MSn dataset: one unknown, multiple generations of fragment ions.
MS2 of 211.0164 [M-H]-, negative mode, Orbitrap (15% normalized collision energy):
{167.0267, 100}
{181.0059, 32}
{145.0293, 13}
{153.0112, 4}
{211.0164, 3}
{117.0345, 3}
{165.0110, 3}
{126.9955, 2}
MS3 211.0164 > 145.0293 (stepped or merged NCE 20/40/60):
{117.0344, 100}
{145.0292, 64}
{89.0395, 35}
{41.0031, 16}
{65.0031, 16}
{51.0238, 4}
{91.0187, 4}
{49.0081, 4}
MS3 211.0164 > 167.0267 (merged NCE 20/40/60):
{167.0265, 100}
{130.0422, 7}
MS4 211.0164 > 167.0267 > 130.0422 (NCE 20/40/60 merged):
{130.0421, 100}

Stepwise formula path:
C10H8ClO3- -(CH3ClO)-> C9H5O2-
C10H8ClO3- -(CO2)-> C9H8ClO- -(ClH2)-> C9H6O-
1. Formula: C10H9ClO3
2. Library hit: 8-Chlorochroman-4-carboxylic acid
3. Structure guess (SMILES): O=C(O)C1CCOc2c(Cl)cccc21
